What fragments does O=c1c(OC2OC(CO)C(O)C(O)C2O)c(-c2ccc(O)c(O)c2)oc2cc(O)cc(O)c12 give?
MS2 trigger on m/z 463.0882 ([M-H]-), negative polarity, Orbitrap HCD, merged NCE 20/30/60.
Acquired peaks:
[463.0869, 0.99] "C21H19O12-"; [301.0342, 0.70] "C15H9O7-"; [300.0264, 1.00] "C15H8O7-"; [271.0239, 0.74] "C14H7O6-"; [255.0291, 0.34] "C14H7O5-"; [254.0222, 0.03] "C14H6O5-"; [243.0290, 0.12]; [227.0342, 0.04]; [163.0033, 0.03] "C8H3O4-"; [151.0032, 0.09] "C7H3O4-"
